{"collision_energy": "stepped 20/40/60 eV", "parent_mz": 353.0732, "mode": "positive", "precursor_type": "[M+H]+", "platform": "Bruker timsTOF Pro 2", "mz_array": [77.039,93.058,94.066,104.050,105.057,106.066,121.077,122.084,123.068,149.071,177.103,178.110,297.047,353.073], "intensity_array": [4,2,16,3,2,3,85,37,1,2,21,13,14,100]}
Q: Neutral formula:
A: C16H17ClN2O3S
Q: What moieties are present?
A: amide, aniline nitrogen, sulfonamide, benzene ring, aryl chloride
Q: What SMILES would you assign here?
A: CCC(=O)Nc1cccc(NS(=O)(=O)c2ccc(Cl)cc2)c1C
